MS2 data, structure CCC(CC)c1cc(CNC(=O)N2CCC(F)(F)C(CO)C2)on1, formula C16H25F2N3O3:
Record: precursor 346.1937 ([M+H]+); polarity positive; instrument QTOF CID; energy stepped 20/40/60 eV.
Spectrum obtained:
85.0451 13
106.0303 12
114.0716 44
125.0351 10
152.0896 42
169.1342 87
178.0680 100
276.1156 9
346.1942 42
Collision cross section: 180.4
